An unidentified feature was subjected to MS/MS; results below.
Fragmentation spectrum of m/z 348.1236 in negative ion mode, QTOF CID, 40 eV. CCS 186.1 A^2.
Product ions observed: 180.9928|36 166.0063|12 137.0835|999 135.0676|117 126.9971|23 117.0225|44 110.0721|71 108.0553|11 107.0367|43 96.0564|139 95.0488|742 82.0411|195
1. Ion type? [M-H]-
2. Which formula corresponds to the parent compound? C16H20ClN5O2
3. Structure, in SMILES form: CCOc1cc(Cl)ccc1CNC(=O)N1CCn2nc(C)nc2C1
4. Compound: N-[(4-chloro-2-ethoxyphenyl)methyl]-2-methyl-5H,6H,7H,8H-[1,2,4]triazolo[1,5-a]pyrazine-7-carboxamide
